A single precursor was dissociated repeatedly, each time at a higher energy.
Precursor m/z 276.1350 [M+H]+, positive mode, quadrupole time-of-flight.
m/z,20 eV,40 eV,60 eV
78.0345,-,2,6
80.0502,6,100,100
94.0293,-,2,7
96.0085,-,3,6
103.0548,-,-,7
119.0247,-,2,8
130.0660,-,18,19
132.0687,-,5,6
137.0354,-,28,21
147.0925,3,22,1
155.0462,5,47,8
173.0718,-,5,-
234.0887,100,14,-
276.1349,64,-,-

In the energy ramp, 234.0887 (C11H12N3O3+) starts as the base peak and 80.0502 (C5H6N+) ends as it.
Annotate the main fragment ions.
234.0887 C11H12N3O3+; 155.0462 C6H7N2O3+; 147.0925 C9H11N2+; 137.0354 C6H5N2O2+; 130.0660 C9H8N+; 80.0502 C5H6N+
State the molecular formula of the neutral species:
C14H17N3O3
Structure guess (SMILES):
CC1=C(C(=O)OC(C)C)C(c2cccnc2)NC(=O)N1
